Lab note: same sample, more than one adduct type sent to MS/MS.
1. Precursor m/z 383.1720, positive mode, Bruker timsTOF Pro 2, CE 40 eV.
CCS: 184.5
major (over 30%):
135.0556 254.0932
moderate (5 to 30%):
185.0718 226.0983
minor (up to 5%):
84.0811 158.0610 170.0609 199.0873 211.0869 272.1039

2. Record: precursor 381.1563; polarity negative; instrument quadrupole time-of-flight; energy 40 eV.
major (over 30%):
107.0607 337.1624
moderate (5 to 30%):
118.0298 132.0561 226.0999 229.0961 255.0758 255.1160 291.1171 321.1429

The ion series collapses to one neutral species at 382.1647 from 383.1720 as [M+H]+; 382.1636 from 381.1563 as [M-H]-.
What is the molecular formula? C20H22N4O4
Label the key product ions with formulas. from the [M+H]+ precursor, 254.0932 C14H12N3O2+; 226.0983 C13H12N3O+; 185.0718 C11H9N2O+; 170.0609 C11H8NO+; 135.0556 C7H7N2O+
Elucidated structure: Cc1ncc(C(=O)Nc2cccc(C(=O)N3CCCCC3C(=O)O)c2)c(C)n1
